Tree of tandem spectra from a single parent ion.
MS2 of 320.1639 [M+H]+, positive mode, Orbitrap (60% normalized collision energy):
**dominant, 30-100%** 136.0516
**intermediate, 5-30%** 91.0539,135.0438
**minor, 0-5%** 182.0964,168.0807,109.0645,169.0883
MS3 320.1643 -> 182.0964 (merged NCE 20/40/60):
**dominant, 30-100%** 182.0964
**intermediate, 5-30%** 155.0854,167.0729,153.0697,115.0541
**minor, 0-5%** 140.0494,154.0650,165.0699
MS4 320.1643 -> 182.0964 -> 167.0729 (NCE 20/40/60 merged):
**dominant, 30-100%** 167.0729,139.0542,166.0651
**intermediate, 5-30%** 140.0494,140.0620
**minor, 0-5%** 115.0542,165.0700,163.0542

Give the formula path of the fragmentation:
C21H22NO2+ -(C8H10O2)-> C13H12N+ -(CH3)-> C12H9N+
formula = C21H21NO2
smiles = COc1cccc(CNc2ccc3c4c(cccc24)CC3)c1OC
